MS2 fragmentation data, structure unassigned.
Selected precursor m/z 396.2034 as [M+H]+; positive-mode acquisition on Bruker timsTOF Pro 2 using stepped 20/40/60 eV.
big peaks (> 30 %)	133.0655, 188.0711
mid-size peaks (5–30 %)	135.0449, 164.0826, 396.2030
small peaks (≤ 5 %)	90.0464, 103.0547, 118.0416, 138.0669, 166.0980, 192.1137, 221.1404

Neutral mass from [M+H]+: 396.2034 - 1.0073 = 395.1961 Da.
Of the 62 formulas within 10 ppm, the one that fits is C21H25N5O3 (+1.0 ppm, RDBE 12).
Subformula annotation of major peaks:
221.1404 C11H17N4O+, loss of C10H9NO2
188.0711 C11H10NO2+, loss of C10H16N4O
164.0826 C8H10N3O+, loss of C13H16N2O2
138.0669 C6H8N3O+, loss of C15H18N2O2
118.0416 C6H4N3+, loss of C15H22N2O3
Likely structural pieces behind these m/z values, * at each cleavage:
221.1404 *CN1CCN(c2nccc(OCC)n2)CC1
188.0711 *Cc1ncc(-c2ccc(OC)cc2)o1
138.0669 *N(*)c1nccc(OCC)n1
We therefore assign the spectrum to CCOc1ccnc(N2CCN(Cc3ncc(-c4ccc(OC)cc4)o3)CC2)n1, a compound of formula C21H25N5O3.
